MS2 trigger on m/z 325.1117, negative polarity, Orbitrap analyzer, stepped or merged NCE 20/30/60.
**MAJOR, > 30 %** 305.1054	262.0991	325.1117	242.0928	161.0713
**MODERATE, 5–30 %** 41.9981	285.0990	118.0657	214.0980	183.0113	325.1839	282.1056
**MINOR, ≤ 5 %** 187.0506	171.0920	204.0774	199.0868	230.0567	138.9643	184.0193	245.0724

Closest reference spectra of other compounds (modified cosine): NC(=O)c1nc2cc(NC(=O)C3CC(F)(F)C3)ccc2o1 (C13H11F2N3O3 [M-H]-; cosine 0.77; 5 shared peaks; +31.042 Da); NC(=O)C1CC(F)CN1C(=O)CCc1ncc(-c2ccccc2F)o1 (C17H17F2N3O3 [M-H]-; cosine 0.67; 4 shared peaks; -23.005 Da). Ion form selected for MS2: [M-H]-. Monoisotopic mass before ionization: 326.1190. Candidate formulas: C14H16F2N4O3 (-0.2 ppm), C19H19ClN2O (+1.2 ppm), C16H20ClFN2O2 (-2.3 ppm); 28 CHNOPSFCl formulas within 5 ppm. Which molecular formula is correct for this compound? C14H16F2N4O3. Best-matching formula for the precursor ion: C14H15F2N4O3-. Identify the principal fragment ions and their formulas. 305.1054 C14H14FN4O3-, 262.0991 C13H13FN3O2-, 242.0928 C13H12N3O2-. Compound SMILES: NC(CC(F)F)C(=O)Nc1ccc(C2CC(=O)NC(=O)N2)cc1.
